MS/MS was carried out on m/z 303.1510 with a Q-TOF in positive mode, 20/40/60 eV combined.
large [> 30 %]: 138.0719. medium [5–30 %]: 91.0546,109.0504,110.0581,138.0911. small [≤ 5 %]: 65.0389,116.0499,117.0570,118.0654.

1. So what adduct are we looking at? [M+H]+
2. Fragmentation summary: 138.0911 C8H12NO+; 138.0719 C8H9FN+; 91.0546 C7H7+
3. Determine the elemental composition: C17H19FN2O2
4. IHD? 9
5. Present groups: amide, aniline nitrogen, benzene ring, aryl fluoride
6. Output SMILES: CCOc1ccccc1NC(=O)CNc1ccc(C)cc1F
